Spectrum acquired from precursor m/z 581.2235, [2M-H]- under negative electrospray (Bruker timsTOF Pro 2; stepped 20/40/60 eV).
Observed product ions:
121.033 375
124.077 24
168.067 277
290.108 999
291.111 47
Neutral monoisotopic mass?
291.1140
Formula:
C12H21NO5S
Product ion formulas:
290.108 C12H20NO5S-; 168.067 C8H10NO3-; 121.033 C4H9O2S-
SMILES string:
CC(C)CS(=O)(=O)CCC(=O)N1CCC(C(=O)O)C1
